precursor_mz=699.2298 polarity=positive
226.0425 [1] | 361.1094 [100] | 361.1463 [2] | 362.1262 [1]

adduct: [2M+Na]+
neutral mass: 338.1201
formula: C18H18N4OS
fragments: 361.1094 C18H18N4NaOS+
instrument: Bruker timsTOF Pro 2
collision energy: 60 eV
ccs: 264.5
